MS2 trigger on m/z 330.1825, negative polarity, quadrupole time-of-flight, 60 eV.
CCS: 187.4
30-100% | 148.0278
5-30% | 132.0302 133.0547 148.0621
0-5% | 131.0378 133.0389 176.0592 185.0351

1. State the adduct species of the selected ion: [M-H]-
2. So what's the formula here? C18H25N3O3
3. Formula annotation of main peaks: 185.0351 C10H5N2O2-; 176.0592 C9H8N2O2-; 148.0278 C7H4N2O2-; 133.0547 C8H7NO-; 133.0389 C7H5N2O-; 131.0378 C8H5NO-
4. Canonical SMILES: O=C(Nc1ccc2c(c1)NC(=O)C(C)O2)C1CCCCN1C(C)C
